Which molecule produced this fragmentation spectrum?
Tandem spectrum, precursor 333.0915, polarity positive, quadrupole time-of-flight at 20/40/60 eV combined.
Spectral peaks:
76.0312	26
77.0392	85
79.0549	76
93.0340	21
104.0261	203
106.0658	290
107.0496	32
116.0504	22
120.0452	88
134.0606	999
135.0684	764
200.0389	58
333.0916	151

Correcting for [M+H]+, the parent compound comes out at 333.0915 - 1.0073 = 332.0842 Da.
88 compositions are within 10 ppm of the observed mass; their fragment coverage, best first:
C17H12N6S -0.6 ppm, 100%
C18H18Cl2N2 -1.4 ppm, 100%
C16H16N2O4S +3.4 ppm, 100%
C19H13ClN4 +4.1 ppm, 100%
C12H16N2O9 -4.1 ppm, 100%
Peak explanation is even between C16H16N2O4S and C17H12N6S. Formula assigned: C16H16N2O4S (+3.4 ppm, RDBE 10).
Key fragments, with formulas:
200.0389 C8H10NO3S+, loss of C8H7NO
135.0684 C8H9NO+, loss of C8H8NO3S
134.0606 C8H8NO+, loss of C8H9NO3S
120.0452 C7H6NO+, loss of C9H11NO3S
107.0496 C7H7O+, loss of C9H10N2O3S
106.0658 C7H8N+, loss of C9H9NO4S
104.0261 C7H4O+, loss of C9H13N2O3S
79.0549 C6H7+, loss of C10H10N2O4S
77.0392 C6H5+, loss of C10H12N2O4S; phenyl
Solution: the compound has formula C16H16N2O4S and SMILES CNC(=O)c1ccc(S(=O)(=O)N2CCOc3ccccc32)cc1.
